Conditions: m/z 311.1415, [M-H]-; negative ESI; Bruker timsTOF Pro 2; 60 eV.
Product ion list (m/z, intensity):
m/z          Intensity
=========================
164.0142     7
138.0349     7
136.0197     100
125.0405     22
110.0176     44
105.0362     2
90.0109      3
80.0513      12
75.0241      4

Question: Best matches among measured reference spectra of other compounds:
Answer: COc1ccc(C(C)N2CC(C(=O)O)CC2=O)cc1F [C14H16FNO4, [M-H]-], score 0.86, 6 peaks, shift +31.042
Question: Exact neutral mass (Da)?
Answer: 312.1485
Question: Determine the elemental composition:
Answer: C15H21FN2O4
Question: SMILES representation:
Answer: c1(F)cc(CNC(=O)N2CC(OC)CC2CO)ccc1OC
Question: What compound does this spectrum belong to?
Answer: (2S,4R)-N-[(3-fluoro-4-methoxyphenyl)methyl]-2-(hydroxymethyl)-4-methoxypyrrolidine-1-carboxamide
